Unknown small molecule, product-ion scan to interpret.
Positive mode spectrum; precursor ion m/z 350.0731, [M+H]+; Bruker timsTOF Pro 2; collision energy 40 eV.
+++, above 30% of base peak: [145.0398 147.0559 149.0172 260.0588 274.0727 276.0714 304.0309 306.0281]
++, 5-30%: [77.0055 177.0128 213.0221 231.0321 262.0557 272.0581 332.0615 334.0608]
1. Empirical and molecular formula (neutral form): C16H16ClN3O2S
2. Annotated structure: O=C(Nc1cccc(Cl)c1)c1ccc(N2CCS(=O)CC2)nc1
